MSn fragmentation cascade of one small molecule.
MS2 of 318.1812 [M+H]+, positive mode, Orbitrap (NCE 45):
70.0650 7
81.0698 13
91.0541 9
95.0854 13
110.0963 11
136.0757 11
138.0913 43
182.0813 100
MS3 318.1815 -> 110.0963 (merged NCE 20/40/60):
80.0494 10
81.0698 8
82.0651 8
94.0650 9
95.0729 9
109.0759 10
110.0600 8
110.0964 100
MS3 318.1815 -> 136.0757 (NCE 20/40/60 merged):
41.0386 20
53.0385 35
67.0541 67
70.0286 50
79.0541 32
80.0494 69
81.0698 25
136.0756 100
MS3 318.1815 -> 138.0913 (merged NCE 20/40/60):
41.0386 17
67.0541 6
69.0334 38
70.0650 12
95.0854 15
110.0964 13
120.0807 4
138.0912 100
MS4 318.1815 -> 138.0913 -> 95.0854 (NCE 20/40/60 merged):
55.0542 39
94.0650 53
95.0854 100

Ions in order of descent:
C17H24N3O3+ -(C10H12N2O3)-> C7H12N+
C17H24N3O3+ -(C9H14N2O2)-> C8H10NO+
C17H24N3O3+ -(C9H12N2O2)-> C8H12NO+ -(CHNO)-> C7H11+
- Molecular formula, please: C17H23N3O3
- Inferred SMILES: O=C(c1coc(C2CCCC2)n1)N1CCC(N2CCCC2=O)C1
